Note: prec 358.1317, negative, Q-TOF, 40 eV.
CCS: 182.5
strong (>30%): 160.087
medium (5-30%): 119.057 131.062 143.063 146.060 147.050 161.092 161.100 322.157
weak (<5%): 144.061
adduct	[M+Cl]-
precursor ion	C19H21ClN3O2-
formula	C19H21N3O2
groups	amide; methoxy; benzene ring; imidazole
smiles	c1cccc2nc(C(C)NC(=O)CCc3ccccc3OC)[nH]c12
